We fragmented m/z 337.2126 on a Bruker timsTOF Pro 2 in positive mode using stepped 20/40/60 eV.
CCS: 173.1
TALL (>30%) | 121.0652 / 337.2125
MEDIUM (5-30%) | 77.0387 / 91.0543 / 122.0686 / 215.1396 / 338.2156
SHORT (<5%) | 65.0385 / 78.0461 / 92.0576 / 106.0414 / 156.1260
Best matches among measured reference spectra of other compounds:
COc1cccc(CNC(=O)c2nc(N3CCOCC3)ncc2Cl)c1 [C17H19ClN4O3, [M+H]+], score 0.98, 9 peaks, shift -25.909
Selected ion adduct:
[M+H]+
Formula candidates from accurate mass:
C18H28N2O4 (+1.2 ppm), C16H33O5P (-3.7 ppm), C13H29ClN6O2 (+3.8 ppm), C11H25FN8O3 (+5.8 ppm), C18H29ClN4 (-8.2 ppm); 25 CHNOPSFCl formulas within 10 ppm
Candidate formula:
C18H28N2O4
Interpreted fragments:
215.1396 C10H19N2O3+, 121.0652 C8H9O+, 91.0543 C7H7+, 78.0461 C6H6+, 77.0387 C6H5+
Write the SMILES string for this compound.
COc1cccc(COCC(=O)N2CC(C)N(CCO)C(C)C2)c1
